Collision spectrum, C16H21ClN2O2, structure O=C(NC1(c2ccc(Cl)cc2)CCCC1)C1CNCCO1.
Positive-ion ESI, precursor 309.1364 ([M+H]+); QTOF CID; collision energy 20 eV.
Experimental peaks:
+++ (30-100%):
131.082 [C5H11N2O2+], 179.063 [C11H12Cl+]
++ (5-30%):
86.061 [C4H8NO+], 125.016 [C7H6Cl+]
+ (0-5%):
309.138 [C16H22ClN2O2+]
